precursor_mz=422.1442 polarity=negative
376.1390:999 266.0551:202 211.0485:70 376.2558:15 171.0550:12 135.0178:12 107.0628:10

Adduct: [M+HCOO]-
Neutral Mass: 377.1463
Formula: C18H18F3N5O
Fragments: 376.1390 C18H17F3N5O-; 266.0551 C12H7F3N3O-; 211.0485 C10H6F3N2-
Neutral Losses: CH2O2 (formic acid from the adduct) to 376.1390
Smiles: c1cc(-n2ccc(C(F)(F)F)n2)ccc1CNC(=O)N1CCC(C#N)CC1
Name: 4-cyano-N-({4-[3-(trifluoromethyl)-1H-pyrazol-1-yl]phenyl}methyl)piperidine-1-carboxamide
Instrument: Bruker timsTOF Pro 2
Collision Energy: 20/40/60 eV combined
Ccs: 203.8
